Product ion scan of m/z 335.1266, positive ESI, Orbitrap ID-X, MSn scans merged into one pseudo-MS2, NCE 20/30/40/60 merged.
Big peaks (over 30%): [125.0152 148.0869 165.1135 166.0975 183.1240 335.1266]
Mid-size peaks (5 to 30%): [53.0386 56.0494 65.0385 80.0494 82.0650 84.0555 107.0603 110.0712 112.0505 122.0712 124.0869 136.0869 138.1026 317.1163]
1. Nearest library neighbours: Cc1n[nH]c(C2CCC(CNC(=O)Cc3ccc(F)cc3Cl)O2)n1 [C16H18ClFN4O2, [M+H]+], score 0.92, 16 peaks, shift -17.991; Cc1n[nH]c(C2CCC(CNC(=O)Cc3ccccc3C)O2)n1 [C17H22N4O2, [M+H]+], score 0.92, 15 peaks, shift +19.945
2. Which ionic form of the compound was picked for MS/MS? [M+H]+
3. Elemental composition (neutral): C16H19ClN4O2
4. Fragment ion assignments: 183.1240 C8H15N4O+; 166.0975 C8H12N3O+; 165.1135 C8H13N4+; 148.0869 C8H10N3+; 125.0152 C7H6Cl+; 122.0712 C6H8N3+; 80.0494 C5H6N+; 53.0386 C4H5+
5. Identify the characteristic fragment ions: 125.0152 = chlorobenzyl
6. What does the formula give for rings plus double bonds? 9
7. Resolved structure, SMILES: Cc1nc(C2CCC(CNC(=O)Cc3ccccc3Cl)O2)n[nH]1
